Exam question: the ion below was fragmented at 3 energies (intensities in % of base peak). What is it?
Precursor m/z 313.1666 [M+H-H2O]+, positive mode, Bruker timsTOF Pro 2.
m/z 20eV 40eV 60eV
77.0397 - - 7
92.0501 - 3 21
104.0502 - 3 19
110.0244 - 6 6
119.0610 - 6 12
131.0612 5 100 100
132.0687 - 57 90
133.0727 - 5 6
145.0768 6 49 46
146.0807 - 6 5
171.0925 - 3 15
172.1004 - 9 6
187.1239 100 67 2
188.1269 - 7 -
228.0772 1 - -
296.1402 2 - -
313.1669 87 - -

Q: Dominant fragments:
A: 171.0925 C11H11N2+; 145.0768 C9H9N2+; 132.0687 C8H8N2+; 131.0612 C8H7N2+; 119.0610 C7H7N2+; 104.0502 C7H6N+; 92.0501 C6H6N+
Q: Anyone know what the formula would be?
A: C17H22N4O3
Q: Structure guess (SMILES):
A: COc1c(C2CCCN2C(=O)c2cc(C3CC3)on2)c(C)nn1C
